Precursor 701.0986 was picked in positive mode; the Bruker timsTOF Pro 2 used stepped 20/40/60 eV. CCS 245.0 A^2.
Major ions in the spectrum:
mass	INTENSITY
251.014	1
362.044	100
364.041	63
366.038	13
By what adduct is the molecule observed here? [2M+Na]+. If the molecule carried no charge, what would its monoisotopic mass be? 339.0541. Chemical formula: C15H15Cl2N3O2. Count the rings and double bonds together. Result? 9. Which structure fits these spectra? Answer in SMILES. CN(CC(=O)Nc1c(Cl)cccc1Cl)C(=O)c1cccn1C.
